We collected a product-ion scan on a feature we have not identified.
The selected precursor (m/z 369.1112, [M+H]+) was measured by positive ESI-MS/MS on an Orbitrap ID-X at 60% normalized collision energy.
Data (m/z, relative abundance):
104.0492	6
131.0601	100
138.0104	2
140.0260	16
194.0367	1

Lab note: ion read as [M+H]+, so M = 369.1112 - 1.0073 = 368.1039 Da.
With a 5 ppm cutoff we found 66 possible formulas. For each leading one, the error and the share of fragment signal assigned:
C19H17ClN4O2 -0.2 ppm, 100%
C18H17N4O3P +0.3 ppm, 100%
C14H14F2N6O4 -1.5 ppm, 100%
C17H13FN6O3 +1.6 ppm, 100%
C14H18Cl2N8 +2.1 ppm, 100%
Product-ion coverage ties C19H17ClN4O2 with C14H18Cl2N8; formula assigned as C19H17ClN4O2 (-0.2 ppm, RDBE 13).
Fragment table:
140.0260 C7H7ClN+, loss of C12H11N3O2
131.0601 C8H7N2+, loss of C11H11ClN2O2
104.0492 C7H6N+, loss of C12H12ClN3O2
ID: O=C(NCc1nc2ccccc2[nH]1)C1CC(=O)N(c2ccc(Cl)cc2)C1  FORMULA: C19H17ClN4O2
